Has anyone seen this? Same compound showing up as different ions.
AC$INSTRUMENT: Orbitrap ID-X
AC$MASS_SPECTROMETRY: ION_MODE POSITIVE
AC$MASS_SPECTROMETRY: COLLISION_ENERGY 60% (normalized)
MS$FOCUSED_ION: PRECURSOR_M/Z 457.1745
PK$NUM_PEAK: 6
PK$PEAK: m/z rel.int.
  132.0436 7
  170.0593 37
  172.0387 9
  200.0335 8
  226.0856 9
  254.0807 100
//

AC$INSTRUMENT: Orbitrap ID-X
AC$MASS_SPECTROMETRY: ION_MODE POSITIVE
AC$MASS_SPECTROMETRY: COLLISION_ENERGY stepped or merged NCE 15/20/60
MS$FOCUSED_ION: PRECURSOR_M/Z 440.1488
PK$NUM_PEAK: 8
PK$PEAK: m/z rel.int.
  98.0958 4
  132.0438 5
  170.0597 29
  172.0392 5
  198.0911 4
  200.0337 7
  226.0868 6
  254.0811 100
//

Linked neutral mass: 439.1407 from 457.1745 as [M+NH4]+, 439.1415 from 440.1488 as [M+H]+
{"formula": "C27H21NO5", "fragments": "from the [M+NH4]+ precursor, 254.0807 C15H12NO3+; 226.0856 C14H12NO2+; 200.0335 C11H6NO3+; 172.0387 C10H6NO2+; 170.0593 C11H8NO+", "smiles": "O=C(OCC(=O)c1cccc2ccccc12)c1cccc(N2C(=O)C3CC=CCC3C2=O)c1"}
